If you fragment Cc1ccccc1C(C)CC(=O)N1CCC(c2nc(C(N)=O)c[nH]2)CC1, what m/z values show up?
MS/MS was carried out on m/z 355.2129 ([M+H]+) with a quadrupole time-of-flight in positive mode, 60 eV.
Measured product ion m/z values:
178.099   1000 [C9H12N3O+],
119.087   923 [C9H11+],
176.083   474 [C9H10N3O+],
150.068   419 [C7H8N3O+],
91.055   294 [C7H7+],
122.072   282 [C6H8N3+],
117.071   201 [C9H9+],
161.072   180 [C9H9N2O+],
135.056   87 [C7H7N2O+],
121.077   84 [C7H9N2+],
150.103   77 [C8H12N3+],
105.071   74 [C8H9+],
95.061   67 [C5H7N2+],
133.077   62 [C8H9N2+],
121.041   61 [C6H5N2O+],
103.055   54 [C8H7+]
Ion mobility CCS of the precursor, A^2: 181.4
